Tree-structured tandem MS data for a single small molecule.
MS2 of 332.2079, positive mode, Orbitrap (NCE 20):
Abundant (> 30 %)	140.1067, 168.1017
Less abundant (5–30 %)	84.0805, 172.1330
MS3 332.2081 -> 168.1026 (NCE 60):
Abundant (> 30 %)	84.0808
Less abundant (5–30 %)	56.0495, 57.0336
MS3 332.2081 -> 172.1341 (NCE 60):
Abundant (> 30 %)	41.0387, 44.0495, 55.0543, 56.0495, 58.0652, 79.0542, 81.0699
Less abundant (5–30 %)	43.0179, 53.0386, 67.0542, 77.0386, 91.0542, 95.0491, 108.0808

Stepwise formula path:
C17H26N5O2+ -(C8H12N4)-> C9H14NO2+
adduct	[M+H]+
formula	C17H25N5O2
smiles	CCC(=O)N1CCCCC1C(=O)N1CCN(c2ncccn2)CC1
